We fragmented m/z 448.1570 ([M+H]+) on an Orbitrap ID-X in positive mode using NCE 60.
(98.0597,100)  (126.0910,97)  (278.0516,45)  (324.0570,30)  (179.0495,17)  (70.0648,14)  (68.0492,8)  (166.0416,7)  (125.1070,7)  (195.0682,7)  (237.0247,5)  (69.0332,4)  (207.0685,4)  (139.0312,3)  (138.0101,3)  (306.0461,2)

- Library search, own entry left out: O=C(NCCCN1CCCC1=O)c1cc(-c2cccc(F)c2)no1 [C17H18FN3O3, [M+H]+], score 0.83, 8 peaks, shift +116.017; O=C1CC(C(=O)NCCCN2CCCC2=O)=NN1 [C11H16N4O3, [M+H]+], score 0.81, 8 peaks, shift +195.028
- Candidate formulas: C21H26ClN5O2S (+0.3 ppm), C14H26FN3O12 (-0.7 ppm), C18H32ClF2NO3S2 (+3.8 ppm), C18H25Cl2F2N7 (-4.3 ppm); 108 CHNOPSFCl formulas within 5 ppm
- Formula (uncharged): C21H26ClN5O2S
- PRECURSOR_FORMULA: C21H27ClN5O2S+
- Candidate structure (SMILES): O=C(NCCCN1CCCC1=O)c1csc(N2CCN(c3ccc(Cl)cc3)CC2)n1
